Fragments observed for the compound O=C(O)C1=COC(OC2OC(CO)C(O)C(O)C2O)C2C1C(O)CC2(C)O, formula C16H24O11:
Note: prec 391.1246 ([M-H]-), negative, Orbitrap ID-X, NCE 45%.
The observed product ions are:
59.0138 100
89.0246 53
71.0139 46
149.0611 40
101.0246 40
167.0716 34
185.0823 25
109.0298 23
113.0247 20
121.0662 20
127.0404 20
119.0353 19
85.0297 17
123.0455 16
83.0504 13
81.0347 8
